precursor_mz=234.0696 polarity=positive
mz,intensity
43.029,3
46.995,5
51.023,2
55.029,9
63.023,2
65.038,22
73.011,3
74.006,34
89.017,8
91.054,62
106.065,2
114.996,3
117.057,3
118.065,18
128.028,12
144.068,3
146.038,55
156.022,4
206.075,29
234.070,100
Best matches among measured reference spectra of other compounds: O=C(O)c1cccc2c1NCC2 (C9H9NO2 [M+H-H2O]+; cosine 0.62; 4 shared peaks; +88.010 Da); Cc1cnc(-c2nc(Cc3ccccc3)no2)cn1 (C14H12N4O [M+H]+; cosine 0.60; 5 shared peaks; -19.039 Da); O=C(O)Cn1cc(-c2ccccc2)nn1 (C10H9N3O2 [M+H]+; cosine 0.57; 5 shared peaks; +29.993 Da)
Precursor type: [M+H]+
What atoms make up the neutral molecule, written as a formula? C11H11N3OS
Deduced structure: CSc1nc(=O)c(Cc2ccccc2)n[nH]1
Instrument: Orbitrap ID-X, MSn scans merged into one pseudo-MS2
Which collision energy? NCE 20/30/40/60 merged
